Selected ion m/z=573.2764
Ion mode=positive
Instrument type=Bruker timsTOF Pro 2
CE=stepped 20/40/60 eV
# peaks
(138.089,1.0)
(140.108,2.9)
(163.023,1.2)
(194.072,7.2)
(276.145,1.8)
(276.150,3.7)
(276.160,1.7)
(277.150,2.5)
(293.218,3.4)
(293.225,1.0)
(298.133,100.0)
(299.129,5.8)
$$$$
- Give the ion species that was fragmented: [2M+Na]+
- Neutral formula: C15H18FN3O
- Structure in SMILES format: CN(C(=O)c1ccc2[nH]cnc2c1F)C1(C)CCCC1
